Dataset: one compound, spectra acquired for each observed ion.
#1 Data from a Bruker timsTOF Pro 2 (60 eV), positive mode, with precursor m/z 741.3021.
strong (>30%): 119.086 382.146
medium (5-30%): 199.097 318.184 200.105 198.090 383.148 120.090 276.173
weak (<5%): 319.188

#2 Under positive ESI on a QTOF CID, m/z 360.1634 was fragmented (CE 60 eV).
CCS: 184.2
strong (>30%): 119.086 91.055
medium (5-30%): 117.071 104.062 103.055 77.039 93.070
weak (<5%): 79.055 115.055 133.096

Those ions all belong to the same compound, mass 359.1564 from 741.3021 as [2M+Na]+, 359.1561 from 360.1634 as [M+H]+.
Formula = C20H25NO3S
Fragments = from the [2M+Na]+ precursor, 382.146 C20H25NNaO3S+; 200.105 C11H15NNaO+; 198.090 C11H13NNaO+; 119.086 C9H11+
Smiles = Cc1ccc(C)c(CS(=O)(=O)CC(=O)Nc2cccc(C(C)C)c2)c1
Name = 2-[(2,5-dimethylphenyl)methanesulfonyl]-N-[3-(propan-2-yl)phenyl]acetamide
